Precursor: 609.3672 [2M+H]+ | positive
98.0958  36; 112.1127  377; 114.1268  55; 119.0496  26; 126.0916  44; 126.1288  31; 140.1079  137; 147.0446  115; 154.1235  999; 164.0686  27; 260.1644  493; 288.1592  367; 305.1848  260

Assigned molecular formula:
C17H24N2O3
Fragment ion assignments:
305.1848 C17H25N2O3+; 288.1592 C17H22NO3+; 260.1644 C16H22NO2+; 154.1235 C9H16NO+; 112.1127 C7H14N+
Assigned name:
2-{4-[2-(4-methylazepan-1-yl)-2-oxoethoxy]phenyl}acetamide
Which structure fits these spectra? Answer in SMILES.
CC1CCCN(C(=O)COc2ccc(CC(N)=O)cc2)CC1
Which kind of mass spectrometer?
Bruker timsTOF Pro 2
CE:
60 eV
CCS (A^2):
251.2
